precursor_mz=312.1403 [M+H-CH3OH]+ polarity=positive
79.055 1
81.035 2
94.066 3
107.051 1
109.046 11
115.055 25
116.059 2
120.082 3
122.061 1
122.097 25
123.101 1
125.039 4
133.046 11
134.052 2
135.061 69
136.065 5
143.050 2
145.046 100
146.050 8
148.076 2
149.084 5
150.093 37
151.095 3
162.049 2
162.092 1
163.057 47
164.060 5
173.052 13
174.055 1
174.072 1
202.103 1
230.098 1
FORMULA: C20H22FNO3
PRECURSOR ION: C19H19FNO2+
FRAGMENTS: 163.057 C10H8FO+; 145.046 C10H6F+; 135.061 C9H8F+
DIAGNOSTIC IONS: 109.046 = fluorobenzyl
GROUPS: amide, methoxy, benzene ring, pyrrolidine, furan, aryl fluoride
SMILES: COCc1ccc(C2CCCN2C(=O)C2CC2c2ccc(F)cc2)o1
INSTRUMENT: Bruker timsTOF Pro 2
COLLISION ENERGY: 40 eV
CCS: 175.0
